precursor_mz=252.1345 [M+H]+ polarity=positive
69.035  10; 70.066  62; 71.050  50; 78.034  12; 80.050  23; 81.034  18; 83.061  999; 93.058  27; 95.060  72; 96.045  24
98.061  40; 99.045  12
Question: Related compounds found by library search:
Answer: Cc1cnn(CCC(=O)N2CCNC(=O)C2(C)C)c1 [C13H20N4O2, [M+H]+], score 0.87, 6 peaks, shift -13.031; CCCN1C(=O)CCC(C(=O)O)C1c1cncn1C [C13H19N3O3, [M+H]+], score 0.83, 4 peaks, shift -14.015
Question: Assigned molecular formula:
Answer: C12H17N3O3
Question: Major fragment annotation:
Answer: 98.061 C5H8NO+, 95.060 C5H7N2+, 83.061 C4H7N2+, 71.050 C4H7O+, 70.066 C4H8N+
Question: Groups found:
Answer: carboxylic acid; amide; pyrazole
Question: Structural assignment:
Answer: Cc1cnn(CCC(=O)NC2CC(C(=O)O)C2)c1
Question: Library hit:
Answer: (1s,3s)-3-[3-(4-methyl-1H-pyrazol-1-yl)propanamido]cyclobutane-1-carboxylic acid
Question: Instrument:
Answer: Bruker timsTOF Pro 2
Question: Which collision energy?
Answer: 60 eV
Question: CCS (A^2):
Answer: 159.9
